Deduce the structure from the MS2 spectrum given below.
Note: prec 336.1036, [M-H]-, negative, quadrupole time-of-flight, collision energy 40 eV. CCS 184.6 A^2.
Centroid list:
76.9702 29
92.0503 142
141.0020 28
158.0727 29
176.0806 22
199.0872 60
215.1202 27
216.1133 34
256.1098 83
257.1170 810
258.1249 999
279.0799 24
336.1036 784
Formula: C15H19N3O4S
Smiles: c1(NS(C)(=O)=O)ccc(C(=O)N2C3CCC2CC(=O)NC3)cc1
